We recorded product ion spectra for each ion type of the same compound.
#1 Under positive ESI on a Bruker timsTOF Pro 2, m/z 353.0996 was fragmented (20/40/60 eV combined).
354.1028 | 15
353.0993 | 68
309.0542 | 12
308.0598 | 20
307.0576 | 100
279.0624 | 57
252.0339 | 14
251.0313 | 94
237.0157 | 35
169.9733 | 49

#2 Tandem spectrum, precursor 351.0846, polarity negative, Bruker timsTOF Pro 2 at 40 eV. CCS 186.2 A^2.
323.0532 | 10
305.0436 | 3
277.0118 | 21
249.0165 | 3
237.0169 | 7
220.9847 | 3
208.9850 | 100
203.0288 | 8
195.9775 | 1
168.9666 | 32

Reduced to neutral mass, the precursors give 352.0923 from 353.0996 as [M+H]+; 352.0919 from 351.0846 as [M-H]-.
formula: C16H20N2O3S2
fragments: from the [M-H]- precursor, 323.0532 C14H15N2O3S2-, 277.0118 C12H9N2O2S2-, 237.0169 C10H9N2OS2-, 208.9850 C8H5N2OS2-, 203.0288 C10H7N2OS-
smiles: CCOC(=O)C(C)CCc1nc2sc3c(c2c(=O)[nH]1)CCCS3
